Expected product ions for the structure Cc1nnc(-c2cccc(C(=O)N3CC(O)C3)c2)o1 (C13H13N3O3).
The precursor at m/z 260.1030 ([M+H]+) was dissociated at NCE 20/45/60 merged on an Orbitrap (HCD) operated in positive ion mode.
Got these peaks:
m/z 81.033 : 5 / 90.034 : 38 / 95.049 : 3 / 103.054 : 4 / 105.033 : 6 / 118.029 : 15 / 132.044 : 4 / 136.039 : 9 / 146.023 : 14 / 146.035 : 5 / 159.055 : 20 / 173.071 : 3 / 177.078 : 4 / 187.050 : 53 / 204.066 : 7 / 260.103 : 100.
